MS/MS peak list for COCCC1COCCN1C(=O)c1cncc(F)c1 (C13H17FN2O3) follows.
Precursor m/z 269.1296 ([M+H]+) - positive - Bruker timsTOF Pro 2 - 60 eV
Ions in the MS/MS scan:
75.010 4
76.018 24
96.025 100
124.020 7
